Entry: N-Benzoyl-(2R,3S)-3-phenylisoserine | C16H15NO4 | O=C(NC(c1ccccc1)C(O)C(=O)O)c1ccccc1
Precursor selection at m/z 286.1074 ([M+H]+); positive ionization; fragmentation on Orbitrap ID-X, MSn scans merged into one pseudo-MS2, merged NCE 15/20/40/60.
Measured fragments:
44.013 52 CH2NO+
51.023 97
53.039 6
65.039 15
77.039 67 C6H5+
79.054 44 C6H7+
91.054 36 C7H7+
95.049 85
105.033 100 C7H5O+
122.060 87 C7H8NO+
240.103 7 C15H14NO2+
286.109 6 C16H16NO4+
